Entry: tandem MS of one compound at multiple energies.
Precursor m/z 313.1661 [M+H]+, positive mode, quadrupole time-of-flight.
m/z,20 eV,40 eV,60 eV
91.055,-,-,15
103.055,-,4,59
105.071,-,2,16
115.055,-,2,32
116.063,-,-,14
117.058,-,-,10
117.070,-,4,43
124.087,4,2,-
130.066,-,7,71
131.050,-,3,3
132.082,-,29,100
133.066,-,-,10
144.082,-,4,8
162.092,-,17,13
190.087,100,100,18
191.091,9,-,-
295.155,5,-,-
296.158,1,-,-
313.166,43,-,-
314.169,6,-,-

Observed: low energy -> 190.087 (C11H12NO2+) base peak; high energy -> 132.082 (C9H10N+) base peak.
Question: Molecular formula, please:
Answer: C17H20N4O2
Question: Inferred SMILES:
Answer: N1(Cc2nnc(C)n2C2CC2)Cc2ccccc2C(C(=O)O)C1
